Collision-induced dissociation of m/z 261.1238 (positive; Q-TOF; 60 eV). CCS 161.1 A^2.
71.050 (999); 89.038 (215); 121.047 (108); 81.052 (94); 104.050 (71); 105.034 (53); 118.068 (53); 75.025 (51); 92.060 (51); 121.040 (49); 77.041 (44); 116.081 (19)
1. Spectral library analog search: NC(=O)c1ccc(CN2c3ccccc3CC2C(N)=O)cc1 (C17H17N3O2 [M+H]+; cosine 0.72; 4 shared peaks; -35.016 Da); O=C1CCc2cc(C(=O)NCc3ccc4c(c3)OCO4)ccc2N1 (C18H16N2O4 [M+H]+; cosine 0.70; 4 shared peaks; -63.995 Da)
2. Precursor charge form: [M+H]+
3. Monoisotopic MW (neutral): 260.1161
4. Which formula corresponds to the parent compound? C14H16N2O3
5. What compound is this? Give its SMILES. COCc1cccc(-c2noc(C3CCCO3)n2)c1
6. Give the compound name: 3-[3-(methoxymethyl)phenyl]-5-(oxolan-2-yl)-1,2,4-oxadiazole
